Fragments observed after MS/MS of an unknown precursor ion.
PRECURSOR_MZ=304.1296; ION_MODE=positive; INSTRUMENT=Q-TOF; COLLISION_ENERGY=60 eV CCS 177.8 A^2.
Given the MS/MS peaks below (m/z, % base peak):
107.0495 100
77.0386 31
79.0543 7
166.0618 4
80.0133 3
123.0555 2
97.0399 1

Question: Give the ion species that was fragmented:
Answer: [M+H]+
Question: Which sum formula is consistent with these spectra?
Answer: C15H17N3O4
Question: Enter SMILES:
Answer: COCCn1nc(C(=O)NCc2ccc(O)cc2)ccc1=O
Question: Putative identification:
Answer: N-[(4-hydroxyphenyl)methyl]-1-(2-methoxyethyl)-6-oxo-1,6-dihydropyridazine-3-carboxamide
